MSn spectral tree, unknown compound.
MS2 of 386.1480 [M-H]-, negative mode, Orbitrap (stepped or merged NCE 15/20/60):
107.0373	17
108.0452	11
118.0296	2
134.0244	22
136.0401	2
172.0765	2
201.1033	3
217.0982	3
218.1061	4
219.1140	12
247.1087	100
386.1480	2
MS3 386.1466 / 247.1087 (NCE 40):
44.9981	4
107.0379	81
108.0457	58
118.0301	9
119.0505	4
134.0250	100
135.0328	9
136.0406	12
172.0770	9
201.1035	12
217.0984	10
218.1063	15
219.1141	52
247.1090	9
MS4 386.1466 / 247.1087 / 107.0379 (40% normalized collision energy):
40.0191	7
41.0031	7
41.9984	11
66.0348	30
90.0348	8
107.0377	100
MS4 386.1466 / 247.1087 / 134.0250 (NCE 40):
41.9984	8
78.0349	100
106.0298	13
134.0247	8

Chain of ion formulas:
C18H20N5O5-, minus C5H5N3O2 gives C13H15N2O3-, minus C7H10NO2 gives C6H5NO-
C18H20N5O5-, minus C5H5N3O2 gives C13H15N2O3-, minus C6H11NO gives C7H4NO2-
Formula: C18H21N5O5
Smiles: Cc1noc(CNC(=O)N2CCC(C(=O)Nc3ccc4c(c3)OCO4)CC2)n1
